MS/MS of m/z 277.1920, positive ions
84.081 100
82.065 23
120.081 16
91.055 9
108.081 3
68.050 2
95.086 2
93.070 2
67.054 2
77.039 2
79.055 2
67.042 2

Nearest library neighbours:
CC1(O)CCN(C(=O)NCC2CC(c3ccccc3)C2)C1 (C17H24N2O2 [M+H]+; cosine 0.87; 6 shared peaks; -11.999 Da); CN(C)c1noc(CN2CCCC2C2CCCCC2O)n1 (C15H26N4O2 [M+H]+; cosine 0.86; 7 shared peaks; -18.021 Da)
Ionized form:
[M+H]+
Possible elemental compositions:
C13H25FN2O3 (-0.7 ppm), C9H24N8S (+0.9 ppm), C14H29O3P (-2.6 ppm), C15H29ClO2 (-3.2 ppm), C16H24N2O2 (+3.4 ppm); 9 CHNOPSFCl formulas within 10 ppm
Best-fit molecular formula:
C16H24N2O2
Notes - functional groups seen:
amide, alcohol, tertiary amine, benzene ring, pyrrolidine
Compound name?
2-[2-(2-hydroxypropyl)pyrrolidin-1-yl]-N-(2-methylphenyl)acetamide
Connectivity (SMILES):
c1cccc(NC(=O)CN2CCCC2CC(C)O)c1C
MS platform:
Bruker timsTOF Pro 2
Energy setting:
60 eV
Collision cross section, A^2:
166.1
